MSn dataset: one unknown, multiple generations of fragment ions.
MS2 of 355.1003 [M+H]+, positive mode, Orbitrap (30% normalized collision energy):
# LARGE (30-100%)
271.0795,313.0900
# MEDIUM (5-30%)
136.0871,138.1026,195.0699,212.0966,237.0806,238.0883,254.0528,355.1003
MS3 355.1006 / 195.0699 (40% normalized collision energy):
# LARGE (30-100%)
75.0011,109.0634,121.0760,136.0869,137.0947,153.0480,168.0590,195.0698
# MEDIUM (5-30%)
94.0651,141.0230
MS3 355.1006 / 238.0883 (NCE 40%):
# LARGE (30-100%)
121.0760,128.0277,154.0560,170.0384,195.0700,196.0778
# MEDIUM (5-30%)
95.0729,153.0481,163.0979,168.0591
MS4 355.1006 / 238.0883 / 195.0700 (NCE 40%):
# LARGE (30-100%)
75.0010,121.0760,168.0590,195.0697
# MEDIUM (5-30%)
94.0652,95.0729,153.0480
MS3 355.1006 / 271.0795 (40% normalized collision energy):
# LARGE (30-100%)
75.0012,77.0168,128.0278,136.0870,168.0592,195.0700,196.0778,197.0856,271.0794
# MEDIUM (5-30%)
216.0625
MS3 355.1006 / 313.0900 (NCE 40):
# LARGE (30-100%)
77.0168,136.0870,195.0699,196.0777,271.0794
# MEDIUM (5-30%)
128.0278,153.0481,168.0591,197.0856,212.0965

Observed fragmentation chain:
C13H19N6O2S2+, minus C4H4O2 gives C9H15N6S2+
C13H19N6O2S2+, minus C2H2O gives C11H17N6OS2+
Formula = C13H18N6O2S2
Smiles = CC(=O)Nc1nnc(CCCCCc2nnc(NC(C)=O)s2)s1
